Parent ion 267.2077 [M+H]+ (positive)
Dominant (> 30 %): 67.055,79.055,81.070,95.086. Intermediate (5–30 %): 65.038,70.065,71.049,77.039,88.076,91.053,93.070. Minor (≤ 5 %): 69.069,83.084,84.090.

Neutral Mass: 266.1994
Formula: C15H26N2O2
Smiles: O=C(NC1CCOC1)NC1CCC2CCCCC2C1
Instrument: Bruker timsTOF Pro 2
Collision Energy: 60 eV
Ccs: 169.6
